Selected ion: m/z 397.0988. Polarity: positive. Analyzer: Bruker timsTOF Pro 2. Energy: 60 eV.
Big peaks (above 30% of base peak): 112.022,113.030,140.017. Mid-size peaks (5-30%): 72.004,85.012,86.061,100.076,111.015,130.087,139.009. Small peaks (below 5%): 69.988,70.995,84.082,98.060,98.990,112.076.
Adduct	[M+H]+
Formula	C18H21ClN2O4S
Smiles	Cc1nc(COc2ccc(Cl)cc2)sc1C(=O)N1CC(CO)OCC1C
